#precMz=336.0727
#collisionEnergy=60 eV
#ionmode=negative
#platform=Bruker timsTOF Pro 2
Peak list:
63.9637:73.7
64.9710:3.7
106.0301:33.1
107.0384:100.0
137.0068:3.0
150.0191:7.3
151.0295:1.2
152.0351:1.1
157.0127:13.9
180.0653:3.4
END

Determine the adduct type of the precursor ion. [M-H]-. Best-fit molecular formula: C13H17F2NO5S. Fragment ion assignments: 106.0301 C6H4NO-; 64.9710 HO2S-; 63.9637 O2S-. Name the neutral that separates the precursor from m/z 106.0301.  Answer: C7H12F2O4S. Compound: ethyl 4-(3,3-difluorobutanesulfonamido)-3-hydroxybenzoate. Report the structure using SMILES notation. CCOC(=O)c1ccc(NS(=O)(=O)CCC(C)(F)F)c(O)c1.
